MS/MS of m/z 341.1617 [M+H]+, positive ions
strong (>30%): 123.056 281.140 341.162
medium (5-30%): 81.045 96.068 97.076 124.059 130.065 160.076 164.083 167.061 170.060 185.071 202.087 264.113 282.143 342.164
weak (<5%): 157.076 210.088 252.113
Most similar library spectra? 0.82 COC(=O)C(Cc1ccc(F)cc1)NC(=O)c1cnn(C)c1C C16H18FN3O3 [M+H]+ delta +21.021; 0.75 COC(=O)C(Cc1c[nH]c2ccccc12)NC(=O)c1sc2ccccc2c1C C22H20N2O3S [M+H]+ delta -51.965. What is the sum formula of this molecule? C18H20N4O3. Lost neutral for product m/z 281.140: C2H4O2. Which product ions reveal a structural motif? 130.065 = indolylmethyl (quinolinium). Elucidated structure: COC(=O)C(Cc1c[nH]c2ccccc12)NC(=O)c1cc(C)nn1C. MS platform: Bruker timsTOF Pro 2. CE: stepped 20/40/60 eV. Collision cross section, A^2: 179.4.
